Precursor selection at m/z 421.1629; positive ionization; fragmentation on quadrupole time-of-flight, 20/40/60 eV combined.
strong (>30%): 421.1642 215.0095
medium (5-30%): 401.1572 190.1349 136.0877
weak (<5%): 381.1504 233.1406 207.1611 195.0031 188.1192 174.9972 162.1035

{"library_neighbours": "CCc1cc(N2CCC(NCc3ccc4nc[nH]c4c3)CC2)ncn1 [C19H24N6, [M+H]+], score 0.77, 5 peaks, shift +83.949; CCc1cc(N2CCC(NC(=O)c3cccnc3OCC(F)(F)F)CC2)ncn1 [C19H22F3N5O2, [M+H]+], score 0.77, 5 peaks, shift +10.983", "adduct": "[M+H]+", "neutral_mass": "420.1544", "candidate_formulas": "C19H22F2N6OS (+2.9 ppm), C13H25Cl2F3N8 (+5.9 ppm), C17H22FN8O2P (-7.4 ppm); 188 CHNOPSFCl formulas within 10 ppm", "formula": "C19H22F2N6OS", "rdbe": "11", "smiles": "CCc1cc(N2CCC(NC(=O)c3cc4c(C(F)F)nn(C)c4s3)CC2)ncn1"}
